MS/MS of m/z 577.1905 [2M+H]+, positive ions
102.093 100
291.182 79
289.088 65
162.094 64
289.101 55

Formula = C15H13FN2O3
Smiles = Cc1cc(C(=O)NC2(C(=O)O)CC2)c2ccc(F)cc2n1
Instrument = Bruker timsTOF Pro 2
Collision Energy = stepped 40/60 eV
Ccs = 236.1
